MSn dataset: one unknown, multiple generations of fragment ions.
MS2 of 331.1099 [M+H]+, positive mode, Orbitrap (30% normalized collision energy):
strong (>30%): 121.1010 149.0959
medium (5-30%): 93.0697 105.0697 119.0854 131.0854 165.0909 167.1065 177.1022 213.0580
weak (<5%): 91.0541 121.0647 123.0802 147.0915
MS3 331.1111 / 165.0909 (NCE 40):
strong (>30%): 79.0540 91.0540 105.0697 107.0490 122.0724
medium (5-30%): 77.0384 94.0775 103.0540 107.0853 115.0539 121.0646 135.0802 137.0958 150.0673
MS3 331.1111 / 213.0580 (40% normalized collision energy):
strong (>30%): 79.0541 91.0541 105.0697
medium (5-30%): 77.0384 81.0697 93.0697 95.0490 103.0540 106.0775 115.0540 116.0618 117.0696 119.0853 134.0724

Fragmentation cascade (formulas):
C17H19N2O3S+, minus C7H6N2 gives C10H13O3S+
- Identify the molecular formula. C17H18N2O3S
- Which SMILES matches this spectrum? COc1c(C)cc(S(=O)(=O)n2cnc3ccccc32)c(C)c1C
